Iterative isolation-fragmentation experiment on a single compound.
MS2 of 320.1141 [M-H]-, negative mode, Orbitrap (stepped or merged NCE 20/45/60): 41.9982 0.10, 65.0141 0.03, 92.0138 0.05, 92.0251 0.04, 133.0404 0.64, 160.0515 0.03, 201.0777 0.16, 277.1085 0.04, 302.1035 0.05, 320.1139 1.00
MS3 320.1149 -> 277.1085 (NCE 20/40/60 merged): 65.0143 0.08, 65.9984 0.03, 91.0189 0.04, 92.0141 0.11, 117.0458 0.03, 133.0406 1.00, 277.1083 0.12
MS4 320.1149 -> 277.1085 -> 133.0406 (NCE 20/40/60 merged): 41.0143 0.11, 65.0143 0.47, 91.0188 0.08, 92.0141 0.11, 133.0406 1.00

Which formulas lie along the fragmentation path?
C17H14N5O2- -(CHNO)-> C16H13N4O- -(C9H8N2)-> C7H5N2O-
Molecular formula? C17H15N5O2. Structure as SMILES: NC(=O)c1ccccc1Nc1ccnc(Nc2cccc(O)c2)n1.
